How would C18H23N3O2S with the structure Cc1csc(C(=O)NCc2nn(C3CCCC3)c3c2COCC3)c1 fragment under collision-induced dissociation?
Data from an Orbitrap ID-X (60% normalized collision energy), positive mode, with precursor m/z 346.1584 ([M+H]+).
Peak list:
>30%: 137.071
5-30%: 107.060	110.060	109.076	125.005	205.133
<5%: 69.069	84.044	56.049	82.065	83.036
